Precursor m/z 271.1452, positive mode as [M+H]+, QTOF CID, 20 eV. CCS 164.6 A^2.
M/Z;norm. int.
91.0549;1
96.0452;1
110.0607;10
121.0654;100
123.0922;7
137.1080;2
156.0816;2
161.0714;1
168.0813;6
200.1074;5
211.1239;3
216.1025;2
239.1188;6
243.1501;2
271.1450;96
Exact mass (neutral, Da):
270.1368
What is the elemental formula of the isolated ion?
C16H19N2O2+
Assign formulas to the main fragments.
239.1188 C15H15N2O+; 123.0922 C7H11N2+; 121.0654 C8H9O+
Which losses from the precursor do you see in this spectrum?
CH4O (methanol) to 239.1188
Proposed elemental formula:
C16H18N2O2
Present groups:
amide, methoxy, benzene ring, pyridine
Connectivity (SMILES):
CCN(C(=O)C(OC)c1ccccc1)c1cccnc1
